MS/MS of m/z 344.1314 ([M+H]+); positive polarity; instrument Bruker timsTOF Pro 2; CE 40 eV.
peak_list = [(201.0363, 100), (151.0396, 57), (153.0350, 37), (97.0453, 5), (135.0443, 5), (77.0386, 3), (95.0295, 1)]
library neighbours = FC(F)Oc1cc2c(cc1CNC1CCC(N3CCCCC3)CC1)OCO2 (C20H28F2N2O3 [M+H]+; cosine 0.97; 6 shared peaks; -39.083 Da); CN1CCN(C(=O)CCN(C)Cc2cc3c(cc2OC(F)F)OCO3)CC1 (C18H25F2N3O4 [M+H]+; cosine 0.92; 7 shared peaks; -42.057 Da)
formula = C16H19F2NO5
fragments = 201.0363 C9H7F2O3+, 153.0350 C8H6FO2+, 135.0443 C8H7O2+
smiles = CC1CC(C(=O)O)CN(Cc2cc3c(cc2OC(F)F)OCO3)C1
name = 1-{[6-(difluoromethoxy)-1,3-dioxaindan-5-yl]methyl}-5-methylpiperidine-3-carboxylic acid
